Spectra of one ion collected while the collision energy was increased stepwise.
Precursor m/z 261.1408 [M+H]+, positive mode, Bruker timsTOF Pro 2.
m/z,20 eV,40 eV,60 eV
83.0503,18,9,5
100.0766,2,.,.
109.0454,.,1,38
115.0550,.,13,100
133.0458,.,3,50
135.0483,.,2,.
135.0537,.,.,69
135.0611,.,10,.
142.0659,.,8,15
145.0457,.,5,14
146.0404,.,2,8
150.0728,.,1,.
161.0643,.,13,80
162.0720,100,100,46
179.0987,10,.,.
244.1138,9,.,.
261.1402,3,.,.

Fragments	179.0987 C10H12FN2+, 162.0720 C10H9FN+, 161.0643 C10H8FN+, 145.0457 C10H6F+, 133.0458 C9H6F+, 109.0454 C7H6F+, 83.0503 C5H7O+
Formula	C15H17FN2O
Smiles	C1(C(=O)NCCc2c[nH]c3cc(F)ccc23)CC1C
